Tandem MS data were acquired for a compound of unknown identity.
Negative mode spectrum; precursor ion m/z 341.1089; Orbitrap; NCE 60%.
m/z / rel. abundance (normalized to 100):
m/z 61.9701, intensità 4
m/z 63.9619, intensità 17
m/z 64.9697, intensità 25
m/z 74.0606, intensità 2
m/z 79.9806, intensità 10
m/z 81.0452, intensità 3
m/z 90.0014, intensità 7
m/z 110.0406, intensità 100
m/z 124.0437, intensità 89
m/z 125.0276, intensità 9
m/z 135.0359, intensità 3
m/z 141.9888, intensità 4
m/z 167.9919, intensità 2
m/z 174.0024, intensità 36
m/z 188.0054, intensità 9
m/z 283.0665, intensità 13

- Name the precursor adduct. [M-H]-
- Which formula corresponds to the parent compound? C14H19FN4O3S
- Can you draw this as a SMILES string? CC(CO)NS(=O)(=O)c1cc(F)ccc1NCc1ccn(C)n1
